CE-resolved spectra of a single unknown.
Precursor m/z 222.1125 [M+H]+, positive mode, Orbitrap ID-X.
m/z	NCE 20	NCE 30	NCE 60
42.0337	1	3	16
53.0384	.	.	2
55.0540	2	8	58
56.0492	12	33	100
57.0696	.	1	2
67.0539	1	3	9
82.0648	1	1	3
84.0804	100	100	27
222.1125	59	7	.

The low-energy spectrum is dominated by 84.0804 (C5H10N+), the high-energy spectrum by 56.0492 (C3H6N+).
FRAGMENTS: 84.0804 C5H10N+, 56.0492 C3H6N+, 55.0540 C4H7+, 42.0337 C2H4N+
FORMULA: C12H15NO3
SMILES: O=C(O)c1ccc(OC2CCNCC2)cc1
NAME: 4-(4-piperidinyloxy)benzoic acid
